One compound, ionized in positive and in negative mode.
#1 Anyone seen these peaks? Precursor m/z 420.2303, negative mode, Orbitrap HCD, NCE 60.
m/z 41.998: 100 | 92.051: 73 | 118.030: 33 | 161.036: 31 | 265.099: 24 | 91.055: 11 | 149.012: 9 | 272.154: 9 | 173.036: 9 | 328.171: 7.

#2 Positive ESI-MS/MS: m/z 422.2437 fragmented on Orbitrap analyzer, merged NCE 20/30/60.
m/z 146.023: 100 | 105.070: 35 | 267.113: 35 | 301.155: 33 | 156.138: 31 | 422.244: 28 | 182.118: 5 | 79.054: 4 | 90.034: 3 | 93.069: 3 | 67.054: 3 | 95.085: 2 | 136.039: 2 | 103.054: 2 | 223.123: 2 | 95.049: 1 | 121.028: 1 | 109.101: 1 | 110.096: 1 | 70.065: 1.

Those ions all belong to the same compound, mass 421.2376 from 420.2303 as [M-H]-; 421.2364 from 422.2437 as [M+H]+.
Formula: C25H31N3O3
Fragments: from the [M-H]- precursor, 265.099 C16H13N2O2-, 161.036 C8H5N2O2-, 118.030 C7H4NO-, 92.051 C6H6N-, 41.998 CNO-
Smiles: O=C(NCCc1ccccc1)c1ccc(NC(=O)N2CCC(C3CCOCC3)C2)cc1
